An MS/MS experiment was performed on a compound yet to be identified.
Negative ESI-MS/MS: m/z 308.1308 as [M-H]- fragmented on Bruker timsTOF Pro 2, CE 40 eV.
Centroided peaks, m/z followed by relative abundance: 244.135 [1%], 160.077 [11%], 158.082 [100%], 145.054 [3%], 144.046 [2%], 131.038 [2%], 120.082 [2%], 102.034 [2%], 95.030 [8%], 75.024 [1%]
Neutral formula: C16H20FNO4
Can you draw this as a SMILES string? CC(C(=O)N(CC(=O)O)C1CCOCC1)c1ccccc1F
